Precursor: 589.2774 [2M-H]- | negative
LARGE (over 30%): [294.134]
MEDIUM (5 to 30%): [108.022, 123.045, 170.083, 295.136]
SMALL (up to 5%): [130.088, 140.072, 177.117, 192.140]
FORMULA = C15H21NO5
PRECURSOR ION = C30H41N2O10-
SMILES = COc1ccc(OCC(=O)NC(CC(C)C)C(=O)O)cc1
INSTRUMENT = Bruker timsTOF Pro 2
COLLISION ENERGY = stepped 20/40/60 eV
CCS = 237.5
